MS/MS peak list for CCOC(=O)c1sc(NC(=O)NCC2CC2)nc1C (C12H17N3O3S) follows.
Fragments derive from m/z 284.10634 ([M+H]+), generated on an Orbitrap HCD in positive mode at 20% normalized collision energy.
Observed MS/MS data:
Tall (> 30 %): 187.05362 [C7H11N2O2S+]
Medium (5–30 %): 159.02224 [C5H7N2O2S+] 284.10679 [C12H18N3O3S+] 213.03300 [C8H9N2O3S+]
Short (≤ 5 %): 72.08065 [C4H10N+]
